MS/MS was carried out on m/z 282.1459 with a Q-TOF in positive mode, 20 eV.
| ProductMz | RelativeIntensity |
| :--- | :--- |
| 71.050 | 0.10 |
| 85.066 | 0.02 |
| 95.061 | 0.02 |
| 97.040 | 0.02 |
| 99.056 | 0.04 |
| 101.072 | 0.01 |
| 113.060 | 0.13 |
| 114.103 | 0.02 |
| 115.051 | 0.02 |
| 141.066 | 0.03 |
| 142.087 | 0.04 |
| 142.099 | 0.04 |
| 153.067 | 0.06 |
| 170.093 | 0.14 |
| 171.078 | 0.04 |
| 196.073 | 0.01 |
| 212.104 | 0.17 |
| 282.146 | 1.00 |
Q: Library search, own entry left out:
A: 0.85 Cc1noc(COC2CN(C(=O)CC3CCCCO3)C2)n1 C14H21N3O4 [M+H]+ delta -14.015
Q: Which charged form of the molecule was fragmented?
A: [M+H]+
Q: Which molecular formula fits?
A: C13H19N3O4
Q: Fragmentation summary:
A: 212.104 C9H14N3O3+; 170.093 C7H12N3O2+; 153.067 C7H9N2O2+; 142.099 C6H12N3O+; 142.087 C7H12NO2+; 113.060 C6H9O2+; 99.056 C4H7N2O+; 71.050 C4H7O+
Q: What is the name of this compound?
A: 1-{3-[(3-methyl-1,2,4-oxadiazol-5-yl)methoxy]azetidin-1-yl}-2-(oxolan-2-yl)ethan-1-one
Q: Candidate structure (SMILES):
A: C1CCC(CC(=O)N2CC(OCc3nc(C)no3)C2)O1
